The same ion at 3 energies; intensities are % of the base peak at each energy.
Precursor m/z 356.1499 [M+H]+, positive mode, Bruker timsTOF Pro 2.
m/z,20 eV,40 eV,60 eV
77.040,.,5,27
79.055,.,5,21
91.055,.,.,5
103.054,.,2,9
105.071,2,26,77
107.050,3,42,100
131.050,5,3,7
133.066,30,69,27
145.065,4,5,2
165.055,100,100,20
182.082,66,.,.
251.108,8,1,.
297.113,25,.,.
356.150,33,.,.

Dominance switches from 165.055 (C9H9O3+) to 107.050 (C7H7O+) across the collision energy range.
{"fragments": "297.113 C18H17O4+, 182.082 C9H12NO3+, 165.055 C9H9O3+, 133.066 C9H9O+, 107.050 C7H7O+, 105.071 C8H9+, 79.055 C6H7+, 77.040 C6H5+", "formula": "C20H21NO5", "smiles": "O=C(O)COc1cccc(CNC(=O)CC2CCOc3ccccc32)c1"}
